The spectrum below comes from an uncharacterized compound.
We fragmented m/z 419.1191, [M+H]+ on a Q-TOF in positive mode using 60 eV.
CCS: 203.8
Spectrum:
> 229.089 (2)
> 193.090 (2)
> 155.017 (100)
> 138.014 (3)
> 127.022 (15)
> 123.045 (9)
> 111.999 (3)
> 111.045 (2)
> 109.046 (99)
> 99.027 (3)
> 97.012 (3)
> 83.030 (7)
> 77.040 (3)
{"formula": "C19H19FN4O4S", "smiles": "COc1ccc(S(=O)(=O)CCC(=O)Nc2ncn(Cc3cccc(F)c3)n2)cc1"}
